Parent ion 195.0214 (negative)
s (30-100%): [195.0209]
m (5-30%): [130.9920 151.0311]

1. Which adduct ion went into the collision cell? [M-H]-
2. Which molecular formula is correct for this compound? C10H9ClO2
3. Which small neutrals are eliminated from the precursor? CO2 (carbon dioxide) to 151.0311
4. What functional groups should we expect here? carboxylic acid; benzene ring; aryl chloride
5. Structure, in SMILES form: O=C(O)C1CC1c1ccc(Cl)cc1
6. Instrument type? Orbitrap ID-X
7. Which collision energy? 20% (normalized)
